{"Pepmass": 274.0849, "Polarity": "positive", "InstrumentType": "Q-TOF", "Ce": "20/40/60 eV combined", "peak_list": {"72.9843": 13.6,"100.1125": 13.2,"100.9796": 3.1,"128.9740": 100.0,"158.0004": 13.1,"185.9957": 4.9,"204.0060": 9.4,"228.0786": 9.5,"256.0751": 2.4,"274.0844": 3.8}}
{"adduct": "[M+H]+", "formula": "C12H16ClNO4", "smiles": "CC(C)(C)CN(CC(=O)O)C(=O)c1ccc(Cl)o1"}
